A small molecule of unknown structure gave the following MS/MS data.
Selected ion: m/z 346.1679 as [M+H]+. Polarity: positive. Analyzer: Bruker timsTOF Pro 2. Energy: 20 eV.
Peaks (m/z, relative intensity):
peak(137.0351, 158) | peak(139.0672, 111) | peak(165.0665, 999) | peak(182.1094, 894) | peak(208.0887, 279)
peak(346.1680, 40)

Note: [M+H]+ assumed; M = 346.1679 - 1.0073 = 345.1606 Da.
Accurate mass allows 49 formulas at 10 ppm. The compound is C17H20FN5O2 (+1.5 ppm, 10 rings plus double bonds).
Major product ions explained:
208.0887 C10H11FN3O+, loss of C7H10N2O
182.1094 C9H13FN3+, loss of C8H8N2O2
165.0665 C8H9N2O2+, loss of C9H12FN3
139.0672 C7H8FN2+, loss of C10H13N3O2
137.0351 C6H5N2O2+, loss of C11H16FN3
Proposed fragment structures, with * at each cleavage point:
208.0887 *C(=O)N1CCN(c2ncccc2F)CC1
182.1094 *N1CCN(c2ncccc2F)CC1
165.0665 *C(=O)Nc1ccc(OCC)nc1
137.0351 *Oc1ccc(NC(*)=O)cn1
Matched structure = N-(6-ethoxypyridin-3-yl)-4-(3-fluoropyridin-2-yl)piperazine-1-carboxamide, C17H20FN5O2, CCOc1ccc(NC(=O)N2CCN(c3ncccc3F)CC2)cn1
